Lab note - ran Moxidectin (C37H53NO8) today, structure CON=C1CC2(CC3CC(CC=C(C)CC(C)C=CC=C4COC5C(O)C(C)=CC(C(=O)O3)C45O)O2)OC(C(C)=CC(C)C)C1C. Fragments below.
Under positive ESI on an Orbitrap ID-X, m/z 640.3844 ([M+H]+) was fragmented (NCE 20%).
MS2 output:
(199.1114 1000)
(218.1539 457) "C14H20NO+"
(166.1588 301) "C11H20N+"
(98.0596 284) "C5H8NO+"
(145.0644 270)
(164.1430 225) "C11H18N+"
(171.1165 204)
(219.1613 164) "C14H21NO+"
(416.2590 156)
(122.0959 131) "C8H12N+"
(196.1694 112) "C12H22NO+"
(110.0596 109) "C6H8NO+"
